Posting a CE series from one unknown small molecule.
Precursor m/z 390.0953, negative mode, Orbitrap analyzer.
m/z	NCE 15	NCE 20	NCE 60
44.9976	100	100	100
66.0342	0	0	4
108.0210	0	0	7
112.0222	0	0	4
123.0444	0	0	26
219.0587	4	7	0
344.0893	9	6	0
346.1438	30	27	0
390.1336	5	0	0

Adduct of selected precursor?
[M+HCOO]-
Candidate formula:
C17H19N3OS2
Deduced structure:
C(CC(=O)NCCc1nc(C)cs1)(c1ccsc1)n1cccc1
What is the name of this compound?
EiM08-39271
